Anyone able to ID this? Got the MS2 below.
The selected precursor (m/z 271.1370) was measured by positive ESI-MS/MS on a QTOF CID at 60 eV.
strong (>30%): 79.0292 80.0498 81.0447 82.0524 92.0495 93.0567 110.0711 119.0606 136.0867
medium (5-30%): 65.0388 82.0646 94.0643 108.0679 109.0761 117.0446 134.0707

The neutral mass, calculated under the [M+H]+ assumption, is 271.1370 - 1.0073 = 270.1297 Da.
Taking C12H16F2N4O from the 17 candidates at 10 ppm (+1.9 ppm error, RDBE 6).
The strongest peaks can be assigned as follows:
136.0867 C7H10N3+, loss of C5H7F2NO
134.0707 C7H8N3+, loss of C5H9F2NO
119.0606 C7H7N2+, loss of C5H10F2N2O
117.0446 C7H5N2+, loss of C5H12F2N2O
108.0679 C6H8N2+, loss of C6H9F2N2O
81.0447 C4H5N2+, loss of C8H12F2N2O
79.0292 C4H3N2+, loss of C8H14F2N2O
Spectrum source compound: CC(NC(=O)Nc1ccc(C2CC2)nn1)C(C)(F)F, C12H16F2N4O.
